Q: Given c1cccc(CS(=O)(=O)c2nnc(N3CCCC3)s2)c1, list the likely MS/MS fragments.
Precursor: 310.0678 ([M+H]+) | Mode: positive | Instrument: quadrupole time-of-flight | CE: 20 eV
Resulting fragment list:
91.0555 178 C7H7+
97.0770 128
246.1066 999
310.0684 624 C13H16N3O2S2+
